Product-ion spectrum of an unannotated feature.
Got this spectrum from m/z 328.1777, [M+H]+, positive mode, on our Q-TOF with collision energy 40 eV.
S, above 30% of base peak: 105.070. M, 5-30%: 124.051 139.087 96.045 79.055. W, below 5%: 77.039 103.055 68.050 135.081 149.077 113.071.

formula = C17H21N5O2
smiles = Cc1ccc(CN2CCC(NC(=O)Cc3cnnn3C)C2=O)cc1
name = 2-(1-methyl-1H-1,2,3-triazol-5-yl)-N-{1-[(4-methylphenyl)methyl]-2-oxopyrrolidin-3-yl}acetamide
